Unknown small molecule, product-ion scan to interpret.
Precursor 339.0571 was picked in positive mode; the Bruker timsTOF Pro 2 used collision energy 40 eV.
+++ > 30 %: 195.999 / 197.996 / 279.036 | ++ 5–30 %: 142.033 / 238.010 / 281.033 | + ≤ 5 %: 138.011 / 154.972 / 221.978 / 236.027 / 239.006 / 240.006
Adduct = [M+H]+
Neutral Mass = 338.0492
Precursor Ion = C15H16ClN2O3S+
Fragments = 279.036 C13H12ClN2OS+; 221.978 C10H5ClNOS+; 195.999 C9H7ClNS+
Formula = C15H15ClN2O3S
Rdbe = 9
Groups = ester, amide, methoxy, benzene ring, thiazole, aryl chloride
Smiles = COC(=O)C(C)(C)NC(=O)c1cnc(-c2ccccc2Cl)s1
